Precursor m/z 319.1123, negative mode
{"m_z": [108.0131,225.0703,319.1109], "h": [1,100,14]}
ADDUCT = [M-H]-
CANDIDATE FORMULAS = C16H20N2O3S (+0.4 ppm), C9H14F6N6 (+3.6 ppm), C13H21ClF4O2 (+9.2 ppm); 56 CHNOPSFCl formulas within 10 ppm
FORMULA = C16H20N2O3S
FRAGMENTS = 225.0703 C10H13N2O2S-
RDBE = 8
GROUPS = amide, sulfonamide, benzene ring
SMILES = CCNS(=O)(=O)c1ccc2c(c1)N(C(=O)C1=CCCC1)CC2
INSTRUMENT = Bruker timsTOF Pro 2
COLLISION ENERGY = 20 eV
CCS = 175.7
